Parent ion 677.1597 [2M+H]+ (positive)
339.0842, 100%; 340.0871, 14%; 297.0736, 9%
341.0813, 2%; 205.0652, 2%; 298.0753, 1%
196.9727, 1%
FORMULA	C15H18N2O3S2
GROUPS	amide; sulfonamide; benzene ring; pyrrolidine; thiophene
SMILES	CC(=O)N1CCC(CNS(=O)(=O)c2csc3ccccc23)C1
INSTRUMENT	Bruker timsTOF Pro 2
COLLISION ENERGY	40 eV
CCS	245.8
